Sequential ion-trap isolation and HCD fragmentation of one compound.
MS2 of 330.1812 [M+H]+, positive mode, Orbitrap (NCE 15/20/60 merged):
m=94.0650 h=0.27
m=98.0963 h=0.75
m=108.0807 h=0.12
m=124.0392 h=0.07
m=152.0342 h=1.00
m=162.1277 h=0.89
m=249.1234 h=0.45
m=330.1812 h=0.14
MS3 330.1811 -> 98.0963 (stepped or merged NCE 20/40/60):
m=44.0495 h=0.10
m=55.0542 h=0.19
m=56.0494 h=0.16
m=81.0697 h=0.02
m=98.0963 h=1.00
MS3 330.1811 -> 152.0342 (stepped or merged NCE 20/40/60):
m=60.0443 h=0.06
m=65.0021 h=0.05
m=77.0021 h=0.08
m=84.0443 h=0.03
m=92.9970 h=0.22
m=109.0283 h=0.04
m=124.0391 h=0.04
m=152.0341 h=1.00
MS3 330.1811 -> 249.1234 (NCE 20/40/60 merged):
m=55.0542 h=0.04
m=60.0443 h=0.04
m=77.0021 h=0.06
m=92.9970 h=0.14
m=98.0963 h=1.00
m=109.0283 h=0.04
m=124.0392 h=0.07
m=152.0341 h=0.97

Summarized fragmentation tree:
C18H24N3O3+ -(C12H12N2O3)-> C6H12N+
C18H24N3O3+ -(C11H18N2)-> C7H6NO3+
C18H24N3O3+ -(C5H7N)-> C13H17N2O3+
Q: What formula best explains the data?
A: C18H23N3O3
Q: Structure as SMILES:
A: COc1cc(=O)[nH]cc1C(=O)N1CCCCCC1c1cccn1C
